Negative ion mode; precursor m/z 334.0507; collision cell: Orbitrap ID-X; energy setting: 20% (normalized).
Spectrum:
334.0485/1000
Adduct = [M-H]-
Neutral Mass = 335.0576
Formula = C14H13N3O5S
Rdbe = 10
